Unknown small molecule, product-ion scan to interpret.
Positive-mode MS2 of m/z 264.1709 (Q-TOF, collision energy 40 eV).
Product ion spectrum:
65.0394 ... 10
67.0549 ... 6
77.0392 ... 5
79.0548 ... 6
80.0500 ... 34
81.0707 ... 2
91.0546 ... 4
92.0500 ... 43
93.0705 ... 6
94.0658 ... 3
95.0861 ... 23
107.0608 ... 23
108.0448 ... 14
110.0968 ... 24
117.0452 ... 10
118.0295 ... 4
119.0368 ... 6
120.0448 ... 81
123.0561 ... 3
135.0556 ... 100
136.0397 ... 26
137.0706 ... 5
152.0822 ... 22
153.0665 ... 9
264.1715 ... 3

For [M+H]+ the neutral molecule weighs 264.1709 - 1.0073 = 263.1636.
There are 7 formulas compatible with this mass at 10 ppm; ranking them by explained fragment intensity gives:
C14H21N3O2 +0.9 ppm, 96%
C7H21N9S -1.7 ppm, 24%
C7H18FN9O +6.8 ppm, 23%
C9H22ClN7 +4.2 ppm, 16%
C12H26NO3P -5.3 ppm, 16%
Of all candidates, C14H21N3O2 explains the product ions best (+0.9 ppm, RDBE 6).
My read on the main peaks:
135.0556 C7H7N2O+, loss of C7H15NO
120.0448 C7H6NO+, loss of C7H16N2O
110.0968 C7H12N+, loss of C7H10N2O2
107.0608 C6H7N2+, loss of C8H15NO2
95.0861 C7H11+, loss of C7H11N3O2
92.0500 C6H6N+, loss of C8H16N2O2
80.0500 C5H6N+, loss of C9H16N2O2
Annotated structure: 2-(aminomethyl)-N-[2-(hydroxymethyl)cyclohexyl]pyridine-4-carboxamide (C14H21N3O2), NCc1cc(C(=O)NC2CCCCC2CO)ccn1
